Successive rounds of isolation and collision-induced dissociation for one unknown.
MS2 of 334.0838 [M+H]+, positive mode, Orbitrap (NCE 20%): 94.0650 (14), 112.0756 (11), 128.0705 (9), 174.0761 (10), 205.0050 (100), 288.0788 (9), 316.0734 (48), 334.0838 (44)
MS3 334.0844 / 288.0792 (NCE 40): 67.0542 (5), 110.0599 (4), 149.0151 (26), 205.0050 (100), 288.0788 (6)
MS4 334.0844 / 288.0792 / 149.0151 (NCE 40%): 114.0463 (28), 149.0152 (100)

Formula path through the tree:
C17H17ClNO4+, minus CH2O2 gives C16H15ClNO2+, minus C7H9NO2 gives C9H6Cl+
1. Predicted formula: C17H16ClNO4
2. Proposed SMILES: O=C(O)C1CCCN(C(=O)c2ccc(-c3ccccc3Cl)o2)C1
